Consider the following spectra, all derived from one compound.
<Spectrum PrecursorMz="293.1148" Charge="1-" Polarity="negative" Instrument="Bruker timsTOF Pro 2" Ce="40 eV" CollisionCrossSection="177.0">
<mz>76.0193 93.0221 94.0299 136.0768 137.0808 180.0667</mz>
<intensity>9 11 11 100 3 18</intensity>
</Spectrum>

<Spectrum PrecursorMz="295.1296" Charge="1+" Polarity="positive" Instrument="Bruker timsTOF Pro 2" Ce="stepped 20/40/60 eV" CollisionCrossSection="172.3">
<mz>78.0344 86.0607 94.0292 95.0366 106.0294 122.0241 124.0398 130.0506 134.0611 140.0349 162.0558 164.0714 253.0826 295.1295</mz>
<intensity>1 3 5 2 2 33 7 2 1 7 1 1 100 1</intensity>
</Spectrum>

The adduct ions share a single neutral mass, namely 294.1221 from 293.1148 as [M-H]-; 294.1223 from 295.1296 as [M+H]+.
Formula: C14H18N2O5
Fragments: from the [M-H]- precursor, 136.0768 C8H10NO-; 94.0299 C5H4NO-; 93.0221 C5H3NO-; 76.0193 C5H2N-
Smiles: CC(C)Oc1ccc(C(=O)N2CCOCC2C(=O)O)cn1
